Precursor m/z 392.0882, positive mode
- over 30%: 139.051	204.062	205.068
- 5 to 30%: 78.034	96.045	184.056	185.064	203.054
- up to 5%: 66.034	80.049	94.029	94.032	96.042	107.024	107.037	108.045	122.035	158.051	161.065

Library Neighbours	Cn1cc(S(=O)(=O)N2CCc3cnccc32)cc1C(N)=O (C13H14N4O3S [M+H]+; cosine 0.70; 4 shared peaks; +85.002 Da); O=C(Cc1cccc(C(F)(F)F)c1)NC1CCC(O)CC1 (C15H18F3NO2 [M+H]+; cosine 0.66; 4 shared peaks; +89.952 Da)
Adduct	[M+H]+
Formula	C18H15F2N3O3S
Smiles	Cn1cc(S(=O)(=O)Nc2ccc(F)cc2-c2ccc(F)cc2)cc1C(N)=O
Instrument	Bruker timsTOF Pro 2
Collision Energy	60 eV
Ccs	179.3
